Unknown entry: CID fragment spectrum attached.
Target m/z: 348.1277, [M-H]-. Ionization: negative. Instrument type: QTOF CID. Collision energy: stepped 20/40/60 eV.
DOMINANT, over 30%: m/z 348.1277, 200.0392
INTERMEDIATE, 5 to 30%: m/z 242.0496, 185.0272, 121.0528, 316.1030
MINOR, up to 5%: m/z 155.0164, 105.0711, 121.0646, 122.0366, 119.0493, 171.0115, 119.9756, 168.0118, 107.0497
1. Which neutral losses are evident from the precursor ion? CH4O (methanol) to 316.1030
2. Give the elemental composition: C18H23NO4S
3. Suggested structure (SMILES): COc1ccc(C)cc1S(=O)(=O)NC(CO)Cc1ccccc1C
